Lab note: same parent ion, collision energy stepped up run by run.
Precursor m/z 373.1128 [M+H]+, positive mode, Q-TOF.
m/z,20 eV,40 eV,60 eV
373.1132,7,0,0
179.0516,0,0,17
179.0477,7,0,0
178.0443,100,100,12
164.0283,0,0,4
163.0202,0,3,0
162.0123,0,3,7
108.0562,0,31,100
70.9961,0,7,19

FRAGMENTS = 178.0443 C8H8N3S+
FORMULA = C21H16N4OS
SMILES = Cn1cc(-c2nc(COc3ccc(-c4ccc(C#N)cc4)cc3)cs2)cn1
NAME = 4'-{[2-(1-methyl-1H-pyrazol-4-yl)-1,3-thiazol-4-yl]methoxy}-[1,1'-biphenyl]-4-carbonitrile
